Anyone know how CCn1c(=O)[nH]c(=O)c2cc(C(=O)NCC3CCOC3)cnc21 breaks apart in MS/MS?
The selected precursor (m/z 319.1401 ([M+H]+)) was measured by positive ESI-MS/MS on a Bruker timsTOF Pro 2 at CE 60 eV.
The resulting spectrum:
79.029 (17)
106.041 (4)
119.025 (15)
119.061 (4)
147.020 (100) <C7H3N2O2+>
162.030 (6) <C7H4N3O2+>
175.051 (4) <C9H7N2O2+>
190.025 (23) <C8H4N3O3+>
Collision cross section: 179.5
